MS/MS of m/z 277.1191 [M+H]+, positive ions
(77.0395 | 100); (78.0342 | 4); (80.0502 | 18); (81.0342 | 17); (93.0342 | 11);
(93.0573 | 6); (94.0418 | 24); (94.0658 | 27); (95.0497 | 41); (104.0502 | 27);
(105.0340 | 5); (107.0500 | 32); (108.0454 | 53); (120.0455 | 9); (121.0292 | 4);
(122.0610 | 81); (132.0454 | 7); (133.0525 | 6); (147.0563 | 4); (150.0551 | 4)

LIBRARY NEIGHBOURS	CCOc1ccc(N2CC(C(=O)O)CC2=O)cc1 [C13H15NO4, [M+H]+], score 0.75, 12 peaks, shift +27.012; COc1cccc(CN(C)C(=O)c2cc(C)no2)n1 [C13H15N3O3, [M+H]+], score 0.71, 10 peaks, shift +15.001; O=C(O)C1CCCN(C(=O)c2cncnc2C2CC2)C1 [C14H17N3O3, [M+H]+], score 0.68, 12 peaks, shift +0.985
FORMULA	C14H16N2O4
DIAGNOSTIC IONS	77.0395 = phenyl
SMILES	CCOc1ccc(NC(=O)COc2cc(C)on2)cc1
NAME	N-(4-ethoxyphenyl)-2-[(5-methyl-1,2-oxazol-3-yl)oxy]acetamide
INSTRUMENT	Bruker timsTOF Pro 2
COLLISION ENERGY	60 eV
CCS	165.7
